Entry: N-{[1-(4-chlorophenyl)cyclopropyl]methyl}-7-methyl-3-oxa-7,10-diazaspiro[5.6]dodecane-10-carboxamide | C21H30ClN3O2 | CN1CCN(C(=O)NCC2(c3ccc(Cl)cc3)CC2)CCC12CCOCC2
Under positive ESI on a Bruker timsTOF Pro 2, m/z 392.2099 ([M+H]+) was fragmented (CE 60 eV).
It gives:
+++ (over 30%): 79.0554 81.0710 87.0925 113.0720 137.0164 154.1233
++ (5 to 30%): 129.0702 130.0787
Ion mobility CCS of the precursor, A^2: 187.5
